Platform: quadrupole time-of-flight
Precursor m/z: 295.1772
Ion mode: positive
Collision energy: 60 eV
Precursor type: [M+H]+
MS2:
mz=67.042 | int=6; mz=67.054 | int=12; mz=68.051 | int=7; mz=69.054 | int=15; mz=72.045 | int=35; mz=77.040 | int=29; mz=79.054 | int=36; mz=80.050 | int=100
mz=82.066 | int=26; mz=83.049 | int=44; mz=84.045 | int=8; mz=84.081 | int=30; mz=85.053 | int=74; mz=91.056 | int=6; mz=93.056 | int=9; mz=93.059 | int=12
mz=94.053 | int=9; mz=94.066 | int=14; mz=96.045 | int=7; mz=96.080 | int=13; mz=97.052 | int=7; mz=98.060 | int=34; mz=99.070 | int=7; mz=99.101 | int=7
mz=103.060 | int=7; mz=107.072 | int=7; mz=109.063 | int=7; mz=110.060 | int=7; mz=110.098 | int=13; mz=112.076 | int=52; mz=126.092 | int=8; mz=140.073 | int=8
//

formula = C14H22N4O3
smiles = O=C(Cn1cc(CCCO)nn1)N1CCOCC1C1CC1
